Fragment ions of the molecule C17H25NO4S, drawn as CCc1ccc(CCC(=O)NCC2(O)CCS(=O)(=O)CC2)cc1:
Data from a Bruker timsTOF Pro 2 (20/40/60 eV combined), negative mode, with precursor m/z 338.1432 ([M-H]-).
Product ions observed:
#mass height label
63.963 4 O2S-
64.971 2 HO2S-
83.050 2 C5H7O-
85.066 4 C5H9O-
93.002 5 C2H5O2S-
159.081 3 C11H11O-
176.108 19 C11H14NO-
190.124 9 C12H16NO-
244.134 5 C15H18NO2-
246.150 14 C15H20NO2-
274.182 53 C17H24NO2-
310.112 5 C15H20NO4S-
338.144 100 C17H24NO4S-
